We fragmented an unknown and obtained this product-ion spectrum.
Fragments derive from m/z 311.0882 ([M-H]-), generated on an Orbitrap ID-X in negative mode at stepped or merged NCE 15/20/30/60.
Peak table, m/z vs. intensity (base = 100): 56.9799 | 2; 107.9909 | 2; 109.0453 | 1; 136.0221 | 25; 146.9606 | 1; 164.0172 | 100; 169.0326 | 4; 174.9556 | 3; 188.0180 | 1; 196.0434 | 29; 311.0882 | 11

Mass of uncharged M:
312.0966
Parent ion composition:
C14H19N2O2S2-
Identify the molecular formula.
C14H20N2O2S2
Unsaturation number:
6
Give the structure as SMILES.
CCCCNC(=S)Nc1sc2c(c1C(=O)OC)CCC2
